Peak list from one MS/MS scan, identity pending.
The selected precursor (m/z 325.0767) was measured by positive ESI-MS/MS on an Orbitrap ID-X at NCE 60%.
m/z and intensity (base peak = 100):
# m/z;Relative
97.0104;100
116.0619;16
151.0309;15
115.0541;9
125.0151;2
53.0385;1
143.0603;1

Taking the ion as [M+H]+, the neutral mass is 325.0767 - 1.0073 = 324.0694 Da.
48 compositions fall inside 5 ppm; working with C15H17ClN2O2S (-1.6 ppm; RDBE 8).
Interpretation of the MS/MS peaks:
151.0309 C9H8Cl+, loss of C6H10N2O2S
116.0619 C9H8+, loss of C6H10ClN2O2S
115.0541 C9H7+, loss of C6H11ClN2O2S
97.0104 C5H5S+, loss of C10H13ClN2O2
This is 1-(3-(3-chlorophenyl)-3-hydroxypropyl)-3-(thiophen-2-ylmethyl)urea (C15H17ClN2O2S): c1c(Cl)cccc1C(O)CCNC(=O)NCc1cccs1
